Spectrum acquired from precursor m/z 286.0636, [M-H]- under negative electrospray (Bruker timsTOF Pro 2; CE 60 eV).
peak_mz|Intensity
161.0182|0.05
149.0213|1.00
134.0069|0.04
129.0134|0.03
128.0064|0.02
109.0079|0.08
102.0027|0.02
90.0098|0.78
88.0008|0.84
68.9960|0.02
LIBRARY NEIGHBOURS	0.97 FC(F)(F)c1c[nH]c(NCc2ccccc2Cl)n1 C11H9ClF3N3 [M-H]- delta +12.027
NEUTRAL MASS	287.0704
CANDIDATE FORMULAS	C12H12F3N3S (+1.6 ppm), C9H11ClFN7O (+3.9 ppm), C12H7F2N7 (-7.7 ppm); 41 CHNOPSFCl formulas within 10 ppm
FORMULA	C12H12F3N3S
RDBE	7
NAME	N-{[4-(methylsulfanyl)phenyl]methyl}-4-(trifluoromethyl)-1H-imidazol-2-amine
SMILES	CSc1ccc(CNc2nc(C(F)(F)F)c[nH]2)cc1
